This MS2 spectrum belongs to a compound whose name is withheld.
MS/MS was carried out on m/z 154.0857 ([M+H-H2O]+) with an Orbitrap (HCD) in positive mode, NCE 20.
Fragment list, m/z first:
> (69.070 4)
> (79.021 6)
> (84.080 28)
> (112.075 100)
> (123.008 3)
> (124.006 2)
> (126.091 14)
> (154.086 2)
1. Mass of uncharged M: 171.0895
2. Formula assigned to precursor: C8H12NO2+
3. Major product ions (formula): 126.091 C7H12NO+, 112.075 C6H10NO+, 84.080 C5H10N+
4. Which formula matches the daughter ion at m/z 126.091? C7H12NO+
5. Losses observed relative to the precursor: CO (carbon monoxide) to 126.091; C2H2O (ketene) to 112.075
6. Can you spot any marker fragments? 84.080 = tetrahydropyridinium (piperidine type)
7. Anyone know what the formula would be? C8H13NO3
8. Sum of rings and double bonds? 3
9. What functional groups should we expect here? carboxylic acid, amide, piperidine
10. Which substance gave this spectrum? 1-acetylpiperidine-3-carboxylic acid
11. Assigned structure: O=C(C)N1CCCC(C(=O)O)C1
